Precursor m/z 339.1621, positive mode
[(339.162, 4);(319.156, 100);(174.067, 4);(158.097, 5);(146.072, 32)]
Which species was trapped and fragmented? [M+H]+. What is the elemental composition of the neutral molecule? C19H19FN4O. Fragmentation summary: 319.156 C19H19N4O+, 158.097 C11H12N+, 146.072 C8H8N3+. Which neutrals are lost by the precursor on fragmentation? FH (hydrogen fluoride) to 319.156. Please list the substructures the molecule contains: amide; benzene ring; pyridine; pyrrolidine; pyrazole. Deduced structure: Cc1cnc2c(cnn2CC(=O)N2CCC(F)(c3ccccc3)C2)c1. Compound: 1-(3-fluoro-3-phenylpyrrolidin-1-yl)-2-{5-methyl-1H-pyrazolo[3,4-b]pyridin-1-yl}ethan-1-one. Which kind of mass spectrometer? Bruker timsTOF Pro 2. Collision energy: 20 eV. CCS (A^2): 183.9.
